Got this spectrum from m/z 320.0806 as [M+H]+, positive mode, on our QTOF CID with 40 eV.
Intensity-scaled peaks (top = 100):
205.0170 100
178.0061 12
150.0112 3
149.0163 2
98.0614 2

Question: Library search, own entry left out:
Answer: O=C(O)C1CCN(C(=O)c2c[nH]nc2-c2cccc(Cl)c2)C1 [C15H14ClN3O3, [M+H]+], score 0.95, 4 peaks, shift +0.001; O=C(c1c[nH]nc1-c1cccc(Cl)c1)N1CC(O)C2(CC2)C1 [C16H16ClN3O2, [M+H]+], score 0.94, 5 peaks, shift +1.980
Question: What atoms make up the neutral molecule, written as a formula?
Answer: C15H14ClN3O3
Question: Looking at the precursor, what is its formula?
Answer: C15H15ClN3O3+
Question: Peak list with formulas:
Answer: 205.0170 C10H6ClN2O+
Question: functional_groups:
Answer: carboxylic acid, amide, benzene ring, pyrrolidine, pyrazole, aryl chloride
Question: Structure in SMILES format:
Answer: O=C(O)C1CCN(C(=O)c2c[nH]nc2-c2ccccc2Cl)C1
